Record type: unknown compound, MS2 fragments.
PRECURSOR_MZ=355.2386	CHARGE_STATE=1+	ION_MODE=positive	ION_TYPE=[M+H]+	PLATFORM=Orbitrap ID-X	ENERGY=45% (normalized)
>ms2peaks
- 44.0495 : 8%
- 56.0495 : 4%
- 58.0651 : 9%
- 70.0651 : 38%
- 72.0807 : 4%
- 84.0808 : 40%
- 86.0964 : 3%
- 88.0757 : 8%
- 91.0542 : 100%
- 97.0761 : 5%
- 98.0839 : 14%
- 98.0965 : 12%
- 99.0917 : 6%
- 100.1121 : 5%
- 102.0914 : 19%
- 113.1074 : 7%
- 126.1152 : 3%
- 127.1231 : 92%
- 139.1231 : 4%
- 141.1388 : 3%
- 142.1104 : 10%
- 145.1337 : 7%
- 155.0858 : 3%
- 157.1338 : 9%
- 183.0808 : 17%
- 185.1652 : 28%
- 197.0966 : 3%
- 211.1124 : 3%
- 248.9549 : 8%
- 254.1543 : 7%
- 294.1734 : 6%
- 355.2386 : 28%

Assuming [M+H]+, subtracting the adduct gives 355.2386 - 1.0073 = 354.2313 Da for the neutral.
Within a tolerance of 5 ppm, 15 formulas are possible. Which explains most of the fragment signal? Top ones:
C14H32ClFN6O +0.9 ppm, 75%
C13H32FN6O2P +1.4 ppm, 77%
C19H31FN2O3 -1.5 ppm, 90%
C22H30N2O2 +1.7 ppm, 98%
C17H31ClN6 +4.1 ppm, 81%
Formula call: C22H30N2O2 | +1.7 ppm | RDBE 9
Assigned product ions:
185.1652 C10H21N2O+, loss of C12H10O
183.0808 C13H11O+, loss of C9H20N2O
127.1231 C7H15N2+, loss of C15H16O2
102.0914 C5H12NO+, loss of C17H19NO
98.0965 C6H12N+, loss of C16H19NO2
98.0839 C5H10N2+, loss of C17H21O2
91.0542 C7H7+, loss of C15H24N2O2
84.0808 C5H10N+, loss of C17H21NO2
70.0651 C4H8N+, loss of C18H23NO2
Hit: 3-{4-[3-([1,1'-biphenyl]-2-yloxy)propyl]-1-piperazinyl}-1-propanol, C22H30N2O2, OCCCN1CCN(CCCOc2ccccc2-c2ccccc2)CC1
